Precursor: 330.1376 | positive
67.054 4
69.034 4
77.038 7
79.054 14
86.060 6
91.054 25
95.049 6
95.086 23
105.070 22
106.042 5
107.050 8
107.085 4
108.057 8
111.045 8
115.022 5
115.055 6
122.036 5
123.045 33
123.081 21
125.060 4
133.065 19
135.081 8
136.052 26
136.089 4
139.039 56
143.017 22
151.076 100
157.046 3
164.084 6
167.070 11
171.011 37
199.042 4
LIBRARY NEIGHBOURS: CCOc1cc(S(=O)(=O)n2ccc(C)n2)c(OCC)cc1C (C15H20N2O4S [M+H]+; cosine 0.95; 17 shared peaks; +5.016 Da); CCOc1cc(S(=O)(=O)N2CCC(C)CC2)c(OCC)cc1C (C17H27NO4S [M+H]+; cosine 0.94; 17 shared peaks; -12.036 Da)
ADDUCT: [M+H]+
NEUTRAL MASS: 329.1297
FORMULA: C15H23NO5S
FRAGMENTS: 151.076 C9H11O2+, 135.081 C9H11O+, 133.065 C9H9O+, 123.081 C8H11O+, 115.055 C9H7+, 105.070 C8H9+, 86.060 C4H8NO+, 77.038 C6H5+
SMILES: CCOc1cc(S(=O)(=O)N2CCOCC2)c(OCC)cc1C
INSTRUMENT: Bruker timsTOF Pro 2
COLLISION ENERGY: 40 eV
CCS: 173.0
